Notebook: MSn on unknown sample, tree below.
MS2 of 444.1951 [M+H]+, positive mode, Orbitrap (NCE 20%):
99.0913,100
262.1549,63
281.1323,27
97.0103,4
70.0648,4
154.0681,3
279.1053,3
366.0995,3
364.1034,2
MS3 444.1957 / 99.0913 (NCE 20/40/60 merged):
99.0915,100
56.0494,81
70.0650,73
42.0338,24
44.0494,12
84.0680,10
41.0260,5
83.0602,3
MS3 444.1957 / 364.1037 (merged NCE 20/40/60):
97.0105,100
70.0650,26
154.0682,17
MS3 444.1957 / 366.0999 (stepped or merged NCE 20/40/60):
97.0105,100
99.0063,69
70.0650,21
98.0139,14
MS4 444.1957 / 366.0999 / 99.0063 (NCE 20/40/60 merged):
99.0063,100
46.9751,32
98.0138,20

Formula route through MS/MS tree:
C21H24F2N7O2+, minus C16H13F2N5O2 gives C5H11N2+
Q: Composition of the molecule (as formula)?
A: C21H23F2N7O2
Q: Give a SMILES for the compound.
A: CCOc1ccccc1NC(=O)N1CCN(Cc2nnnn2-c2ccc(F)c(F)c2)CC1
